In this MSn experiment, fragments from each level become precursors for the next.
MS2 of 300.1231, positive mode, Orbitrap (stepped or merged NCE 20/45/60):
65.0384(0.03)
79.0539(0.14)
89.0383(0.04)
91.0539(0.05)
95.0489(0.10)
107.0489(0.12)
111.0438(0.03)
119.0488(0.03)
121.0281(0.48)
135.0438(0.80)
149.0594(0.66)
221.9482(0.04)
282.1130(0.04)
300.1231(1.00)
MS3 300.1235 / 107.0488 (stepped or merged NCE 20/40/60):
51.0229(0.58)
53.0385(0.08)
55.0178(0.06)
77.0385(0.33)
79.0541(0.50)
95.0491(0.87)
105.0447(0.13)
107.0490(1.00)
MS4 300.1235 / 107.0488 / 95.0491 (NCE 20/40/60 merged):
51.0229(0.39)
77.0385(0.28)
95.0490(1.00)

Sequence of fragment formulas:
C17H18NO4+, minus C10H11NO3 gives C7H7O+, minus C gives C6H7O+
Q: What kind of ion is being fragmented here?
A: [M+H]+
Q: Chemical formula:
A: C17H17NO4
Q: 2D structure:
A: CCOc1ccc(C(=O)NCc2cccc(C(=O)O)c2)cc1
